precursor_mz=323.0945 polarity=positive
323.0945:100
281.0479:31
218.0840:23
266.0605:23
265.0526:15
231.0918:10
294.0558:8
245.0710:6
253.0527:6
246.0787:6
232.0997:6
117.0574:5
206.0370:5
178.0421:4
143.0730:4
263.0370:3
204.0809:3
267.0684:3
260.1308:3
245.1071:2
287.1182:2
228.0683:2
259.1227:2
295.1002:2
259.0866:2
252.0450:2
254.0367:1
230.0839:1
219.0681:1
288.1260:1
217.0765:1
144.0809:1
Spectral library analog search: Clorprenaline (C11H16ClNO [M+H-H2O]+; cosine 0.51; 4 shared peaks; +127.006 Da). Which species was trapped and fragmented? [M+H-H2O]+. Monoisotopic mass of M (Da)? 340.0979. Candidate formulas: C19H17ClN2O2 (-0.2 ppm), C16H20O6S (-0.8 ppm), C13H18F2O8 (+2.4 ppm), C15H15F3N4S (+2.5 ppm), C8H20Cl2F2N6O2 (-4.4 ppm); 44 CHNOPSFCl formulas within 5 ppm. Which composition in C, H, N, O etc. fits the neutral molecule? C19H17ClN2O2. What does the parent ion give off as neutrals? C3H6 (propene) to 281.0479. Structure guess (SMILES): CCCN1C(=O)C(O)(c2c[nH]c3ccccc23)c2cc(Cl)ccc21. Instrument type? Orbitrap ID-X. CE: stepped or merged NCE 20/45/60.
